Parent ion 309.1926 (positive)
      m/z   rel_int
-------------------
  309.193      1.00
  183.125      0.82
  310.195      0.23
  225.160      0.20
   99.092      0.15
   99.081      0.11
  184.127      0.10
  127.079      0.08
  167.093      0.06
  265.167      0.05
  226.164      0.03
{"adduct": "[M+H]+", "candidate_formulas": "C15H24N4O3 (+1.6 ppm), C13H29N2O4P (-3.8 ppm), C10H25ClN8O (+4.3 ppm), C14H29ClN2O3 (-4.4 ppm), C9H25N8O2P (+4.9 ppm); 14 CHNOPSFCl formulas within 10 ppm", "formula": "C15H24N4O3", "smiles": "Cc1nc(CN2CCN(C(=O)C3CCCOC3C)CC2)no1", "instrument": "Bruker timsTOF Pro 2", "collision_energy": "20 eV", "ccs": "173.3"}
